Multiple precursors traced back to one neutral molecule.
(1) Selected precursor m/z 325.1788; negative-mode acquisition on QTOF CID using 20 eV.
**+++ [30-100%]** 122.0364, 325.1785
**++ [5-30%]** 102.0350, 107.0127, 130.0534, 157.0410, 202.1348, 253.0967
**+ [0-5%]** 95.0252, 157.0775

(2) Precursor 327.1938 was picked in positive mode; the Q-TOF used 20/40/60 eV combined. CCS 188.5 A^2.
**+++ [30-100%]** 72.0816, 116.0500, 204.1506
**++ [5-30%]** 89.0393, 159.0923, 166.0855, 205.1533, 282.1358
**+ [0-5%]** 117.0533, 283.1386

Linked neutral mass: 326.1861 from 325.1788 as [M-H]-; 326.1865 from 327.1938 as [M+H]+
- Formula: C17H22N6O
- Which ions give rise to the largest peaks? from the [M+H]+ precursor, 282.1358 C15H16N5O+, 204.1506 C12H18N3+, 159.0923 C10H11N2+, 116.0500 C8H6N+, 72.0816 C4H10N+
- Suggested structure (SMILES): CN(C)CCN(Cc1ccc(C#N)cc1)C(=O)Nc1cnn(C)c1
